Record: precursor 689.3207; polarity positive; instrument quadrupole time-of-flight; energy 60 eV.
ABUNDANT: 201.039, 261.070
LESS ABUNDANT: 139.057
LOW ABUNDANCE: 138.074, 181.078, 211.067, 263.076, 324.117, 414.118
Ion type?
[2M+H]+
Identify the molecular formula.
C16H25FN2O3S
Composition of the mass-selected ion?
C32H51F2N4O6S2+
Which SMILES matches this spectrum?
CCC(C)(CC)NC(=O)NC(C)c1ccc(S(C)(=O)=O)c(F)c1
